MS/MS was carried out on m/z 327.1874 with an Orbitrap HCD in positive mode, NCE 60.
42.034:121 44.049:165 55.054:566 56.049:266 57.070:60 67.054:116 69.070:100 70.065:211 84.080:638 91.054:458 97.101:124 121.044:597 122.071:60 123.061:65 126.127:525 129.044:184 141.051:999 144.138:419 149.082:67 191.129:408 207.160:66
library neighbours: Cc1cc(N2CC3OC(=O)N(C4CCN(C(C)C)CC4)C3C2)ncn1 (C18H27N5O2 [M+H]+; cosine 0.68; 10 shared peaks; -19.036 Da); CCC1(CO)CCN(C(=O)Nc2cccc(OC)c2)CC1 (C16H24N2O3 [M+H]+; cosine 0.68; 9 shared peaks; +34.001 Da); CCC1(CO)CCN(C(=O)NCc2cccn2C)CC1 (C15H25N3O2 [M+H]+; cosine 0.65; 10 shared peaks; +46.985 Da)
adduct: [M+H]+
formula: C17H24F2N2O2
smiles: CCC1(CO)CCN(C(=O)NC(C)c2ccc(F)cc2F)CC1
